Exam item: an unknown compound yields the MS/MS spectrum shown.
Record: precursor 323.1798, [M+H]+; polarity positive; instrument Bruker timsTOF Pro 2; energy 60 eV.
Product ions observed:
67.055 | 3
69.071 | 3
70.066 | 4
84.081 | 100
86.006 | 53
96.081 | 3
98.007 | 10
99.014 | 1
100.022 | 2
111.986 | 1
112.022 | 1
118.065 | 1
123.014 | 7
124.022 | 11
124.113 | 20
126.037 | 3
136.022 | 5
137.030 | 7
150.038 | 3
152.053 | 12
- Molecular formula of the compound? C17H26N2O2S
- Inferred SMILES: CCC(OC1CCCC1)C(=O)N1CCCCC1c1nccs1
